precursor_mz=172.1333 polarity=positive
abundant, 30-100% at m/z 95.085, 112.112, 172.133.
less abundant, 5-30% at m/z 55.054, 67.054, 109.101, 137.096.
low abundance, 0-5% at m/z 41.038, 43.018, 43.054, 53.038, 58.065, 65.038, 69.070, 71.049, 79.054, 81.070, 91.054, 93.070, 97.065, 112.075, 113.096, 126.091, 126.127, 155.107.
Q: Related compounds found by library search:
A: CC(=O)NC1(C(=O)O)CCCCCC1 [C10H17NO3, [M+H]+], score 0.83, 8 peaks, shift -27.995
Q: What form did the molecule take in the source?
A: [M+H]+
Q: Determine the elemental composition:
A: C9H17NO2
Q: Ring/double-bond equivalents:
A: 2
Q: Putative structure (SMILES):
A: CC1(C)CCC(C)(CC(=O)O)N1
Q: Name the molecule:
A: 2-(2,5,5-trimethylpyrrolidin-2-yl)acetic acid
Q: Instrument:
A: Orbitrap ID-X
Q: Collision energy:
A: stepped or merged NCE 20/30/60
